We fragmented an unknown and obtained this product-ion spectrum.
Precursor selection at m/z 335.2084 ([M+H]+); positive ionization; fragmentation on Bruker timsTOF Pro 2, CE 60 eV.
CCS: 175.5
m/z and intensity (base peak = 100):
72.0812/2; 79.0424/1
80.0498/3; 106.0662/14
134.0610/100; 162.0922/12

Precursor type [M+H]+; M(neutral) = 335.2084 - 1.0073 = 334.2011 Da.
Accurate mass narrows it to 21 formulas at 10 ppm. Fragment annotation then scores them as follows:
C14H27FN4O4 -1.5 ppm, 100%
C17H26N4O3 +1.9 ppm, 100%
C15H28F2N4S +2.5 ppm, 100%
C13H22N10O +9.9 ppm, 100%
No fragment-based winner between C17H26N4O3 and C13H22N10O; C17H26N4O3 is assigned (+1.9 ppm, RDBE 7).
Candidate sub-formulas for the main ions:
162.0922 C10H12NO+, loss of C7H15N3O2
134.0610 C8H8NO+, loss of C9H19N3O2
106.0662 C7H8N+, loss of C10H19N3O3
80.0498 C5H6N+, loss of C12H21N3O3
Pretty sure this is CC(C)C(N)C(=O)NCC(=O)NC1CCCOC1c1ccncc1 - formula checks out as C17H26N4O3.
